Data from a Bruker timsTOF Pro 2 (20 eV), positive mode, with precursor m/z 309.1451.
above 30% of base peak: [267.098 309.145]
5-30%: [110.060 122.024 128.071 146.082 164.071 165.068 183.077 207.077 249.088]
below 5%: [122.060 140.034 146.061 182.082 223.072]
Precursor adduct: [M+H]+. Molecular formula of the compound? C15H20N2O5. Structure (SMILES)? CC(C)Oc1cccnc1C(=O)N1CCOC(CC(=O)O)C1.
